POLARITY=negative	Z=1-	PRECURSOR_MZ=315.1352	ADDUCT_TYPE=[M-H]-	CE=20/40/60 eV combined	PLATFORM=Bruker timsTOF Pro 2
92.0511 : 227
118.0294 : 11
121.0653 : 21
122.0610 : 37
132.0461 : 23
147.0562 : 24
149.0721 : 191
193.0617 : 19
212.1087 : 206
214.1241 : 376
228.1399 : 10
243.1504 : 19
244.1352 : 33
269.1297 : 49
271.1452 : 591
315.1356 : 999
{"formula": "C17H20N2O4", "smiles": "O=C(NCC(=O)O)c1ccc(NC(=O)CC2=CCCCC2)cc1"}
